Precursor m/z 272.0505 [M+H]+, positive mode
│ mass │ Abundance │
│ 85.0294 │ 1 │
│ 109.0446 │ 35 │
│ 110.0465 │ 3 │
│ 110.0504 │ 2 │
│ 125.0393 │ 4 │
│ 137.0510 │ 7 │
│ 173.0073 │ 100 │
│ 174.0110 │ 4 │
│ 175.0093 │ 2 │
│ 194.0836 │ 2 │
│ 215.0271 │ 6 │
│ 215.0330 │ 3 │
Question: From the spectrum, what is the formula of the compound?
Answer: C10H10FN3O3S
Question: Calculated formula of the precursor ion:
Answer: C10H11FN3O3S+
Question: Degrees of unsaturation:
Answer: 7
Question: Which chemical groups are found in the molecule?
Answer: sulfonamide, benzene ring, aryl fluoride
Question: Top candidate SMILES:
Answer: Cc1cc(F)ccc1S(=O)(=O)Nc1nonc1C
Question: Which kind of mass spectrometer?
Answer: Bruker timsTOF Pro 2
Question: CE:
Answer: 20 eV
Question: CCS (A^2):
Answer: 154.0
